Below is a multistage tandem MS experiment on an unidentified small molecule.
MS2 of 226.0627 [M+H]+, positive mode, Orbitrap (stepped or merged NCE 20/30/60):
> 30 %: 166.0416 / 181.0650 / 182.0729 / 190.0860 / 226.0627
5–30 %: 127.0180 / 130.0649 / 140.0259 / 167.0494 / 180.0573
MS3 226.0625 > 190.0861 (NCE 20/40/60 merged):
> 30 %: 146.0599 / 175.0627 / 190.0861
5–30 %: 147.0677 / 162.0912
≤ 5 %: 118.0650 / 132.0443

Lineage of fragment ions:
C11H13ClNO2+ -(ClH)-> C11H12NO2+
Formula: C11H12ClNO2
Smiles: CC1(C)C(C(=O)O)C1c1ccncc1Cl
